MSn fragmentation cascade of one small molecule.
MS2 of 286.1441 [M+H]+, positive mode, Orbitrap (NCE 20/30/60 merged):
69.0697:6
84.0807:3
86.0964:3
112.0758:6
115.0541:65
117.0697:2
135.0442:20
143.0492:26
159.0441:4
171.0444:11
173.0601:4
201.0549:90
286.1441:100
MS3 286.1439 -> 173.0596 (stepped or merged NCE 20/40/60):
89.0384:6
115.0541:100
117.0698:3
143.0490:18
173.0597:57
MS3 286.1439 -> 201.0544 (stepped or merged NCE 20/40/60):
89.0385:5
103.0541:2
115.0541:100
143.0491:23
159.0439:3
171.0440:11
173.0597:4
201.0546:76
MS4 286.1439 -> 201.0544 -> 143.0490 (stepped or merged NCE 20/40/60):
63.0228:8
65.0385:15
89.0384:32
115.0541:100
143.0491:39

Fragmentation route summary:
C17H20NO3+ -(C6H11NO)-> C11H9O2+
C17H20NO3+ -(C5H11N)-> C12H9O3+ -(C2H2O2)-> C10H7O+
formula	C17H19NO3
class	Alkaloids and derivatives
np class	Alkaloids / Lysine alkaloids
smiles	O=C(C=CC=Cc1ccc2c(c1)OCO2)N1CCCCC1
name	piperine
main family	Piperaceae
